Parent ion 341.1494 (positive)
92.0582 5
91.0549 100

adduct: [M+H]+
neutral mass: 340.1423
formula: C19H20N2O4
fragments: 91.0549 C7H7+
groups: carboxylic acid; amide; benzene ring; pyridine
smiles: O=C(O)c1cccc(C(=O)N(Cc2ccccc2)CC2CCCO2)n1
instrument: Bruker timsTOF Pro 2
collision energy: 60 eV
ccs: 178.8
